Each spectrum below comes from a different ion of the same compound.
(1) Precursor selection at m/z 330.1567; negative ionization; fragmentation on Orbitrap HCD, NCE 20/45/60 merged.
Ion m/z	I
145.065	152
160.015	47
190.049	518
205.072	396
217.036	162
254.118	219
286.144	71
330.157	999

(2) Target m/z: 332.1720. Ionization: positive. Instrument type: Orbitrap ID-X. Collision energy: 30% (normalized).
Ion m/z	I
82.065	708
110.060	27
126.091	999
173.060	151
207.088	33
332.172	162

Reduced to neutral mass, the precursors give 331.1640 from 330.1567 as [M-H]-; 331.1647 from 332.1720 as [M+H]+.
{"formula": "C16H21N5O3", "fragments": "from the [M+H]+ precursor, 207.088 C9H11N4O2+; 126.091 C7H12NO+; 82.065 C5H8N+", "smiles": "Cn1c(=O)c2cc(NC(=O)CCC3CCNC3)cnc2n(C)c1=O", "name": "N-{1,3-dimethyl-2,4-dioxo-1H,2H,3H,4H-pyrido[2,3-d]pyrimidin-6-yl}-3-(pyrrolidin-3-yl)propanamide"}
